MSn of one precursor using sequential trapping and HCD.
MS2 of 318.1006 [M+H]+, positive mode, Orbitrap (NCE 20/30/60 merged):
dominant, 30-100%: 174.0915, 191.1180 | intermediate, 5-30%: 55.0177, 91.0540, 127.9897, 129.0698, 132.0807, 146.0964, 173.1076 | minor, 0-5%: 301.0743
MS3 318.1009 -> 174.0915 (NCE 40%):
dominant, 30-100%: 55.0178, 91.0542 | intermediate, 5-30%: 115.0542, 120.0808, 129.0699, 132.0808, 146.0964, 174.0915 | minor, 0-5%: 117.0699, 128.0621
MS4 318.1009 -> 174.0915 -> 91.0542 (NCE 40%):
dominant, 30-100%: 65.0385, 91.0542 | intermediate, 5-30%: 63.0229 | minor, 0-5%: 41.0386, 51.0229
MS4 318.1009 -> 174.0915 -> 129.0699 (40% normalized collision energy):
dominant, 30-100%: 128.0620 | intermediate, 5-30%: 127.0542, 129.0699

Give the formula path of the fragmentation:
C16H17ClN3O2+ -(C5H5ClN2O)-> C11H12NO+ -(C4H5NO)-> C7H7+
C16H17ClN3O2+ -(C5H5ClN2O)-> C11H12NO+ -(CH3NO)-> C10H9+
FORMULA	C16H16ClN3O2
SMILES	O=C1CCC(NC(=O)c2cc(Cl)c[nH]2)C(c2ccccc2)N1
